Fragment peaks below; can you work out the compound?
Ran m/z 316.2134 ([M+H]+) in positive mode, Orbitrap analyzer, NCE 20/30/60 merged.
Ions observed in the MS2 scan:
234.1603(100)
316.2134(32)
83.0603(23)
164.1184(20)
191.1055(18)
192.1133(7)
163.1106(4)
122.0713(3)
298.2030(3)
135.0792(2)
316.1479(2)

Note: [M+H]+ assumed; M = 316.2134 - 1.0073 = 315.2061 Da.
Entry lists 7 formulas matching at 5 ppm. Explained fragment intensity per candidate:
C17H25N5O +0.7 ppm, 100%
C17H33NS2 +2.2 ppm, 0%
C14H26FN5O2 -2.9 ppm, 29%
C15H30N3O2P -4.6 ppm, 29%
C12H25F4N5 +4.8 ppm, 0%
Formula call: C17H25N5O | +0.7 ppm | RDBE 8
My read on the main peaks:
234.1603 C13H20N3O+, loss of C4H6N2
192.1133 C10H14N3O+, loss of C7H12N2
191.1055 C10H13N3O+, loss of C7H13N2
164.1184 C9H14N3+, loss of C8H12N2O
163.1106 C9H13N3+, loss of C8H13N2O
83.0603 C4H7N2+, loss of C13H19N3O
Likely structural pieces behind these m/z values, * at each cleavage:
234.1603 *C1(O)CCN(c2cc(CC(C)C)ncn2)CC1
192.1133 *Cc1cc(N2CCC(*)(O)CC2)ncn1
191.1055 *Cc1cc(N2CCC(*)(O)CC2)ncn1
83.0603 *c1nccn1C
Result: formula C17H25N5O, SMILES CC(C)Cc1cc(N2CCC(O)(c3nccn3C)CC2)ncn1
